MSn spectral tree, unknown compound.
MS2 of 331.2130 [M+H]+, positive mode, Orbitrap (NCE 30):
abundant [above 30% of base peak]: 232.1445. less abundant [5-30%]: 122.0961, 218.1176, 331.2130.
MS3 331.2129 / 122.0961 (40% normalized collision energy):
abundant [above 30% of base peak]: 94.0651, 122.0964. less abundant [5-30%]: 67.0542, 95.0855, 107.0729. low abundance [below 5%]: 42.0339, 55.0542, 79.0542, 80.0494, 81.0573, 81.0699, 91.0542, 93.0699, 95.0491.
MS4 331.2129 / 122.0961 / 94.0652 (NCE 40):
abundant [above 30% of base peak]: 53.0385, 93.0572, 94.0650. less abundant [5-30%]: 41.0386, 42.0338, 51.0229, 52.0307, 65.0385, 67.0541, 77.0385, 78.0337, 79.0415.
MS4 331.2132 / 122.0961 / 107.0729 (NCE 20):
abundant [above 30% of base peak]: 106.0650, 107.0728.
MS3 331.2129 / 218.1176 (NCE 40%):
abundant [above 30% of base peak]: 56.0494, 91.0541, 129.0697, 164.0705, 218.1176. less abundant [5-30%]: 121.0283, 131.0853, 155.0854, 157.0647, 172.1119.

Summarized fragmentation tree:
C18H27N4O2+, minus C10H15N3O2 gives C8H12N+, minus C2H4 gives C6H8N+
C18H27N4O2+, minus C10H15N3O2 gives C8H12N+, minus CH3 gives C7H9N+
1. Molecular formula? C18H26N4O2
2. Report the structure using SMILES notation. O=C(CN1CC2CCCC2(c2nnc(C3CC3)o2)C1)NCC1CC1
